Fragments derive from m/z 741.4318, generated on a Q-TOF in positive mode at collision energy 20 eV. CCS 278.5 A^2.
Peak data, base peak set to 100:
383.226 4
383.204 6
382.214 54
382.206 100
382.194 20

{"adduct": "[2M+Na]+", "formula": "C20H29N3O3"}
